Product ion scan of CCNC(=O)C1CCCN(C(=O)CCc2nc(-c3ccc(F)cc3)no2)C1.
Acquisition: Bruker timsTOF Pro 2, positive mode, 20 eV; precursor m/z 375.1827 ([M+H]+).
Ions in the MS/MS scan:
strong (>30%): 139.124 157.134 239.140 375.183
medium (5-30%): 191.062 219.057
weak (<5%): 112.076 211.145 330.125 357.172
Collision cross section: 189.7
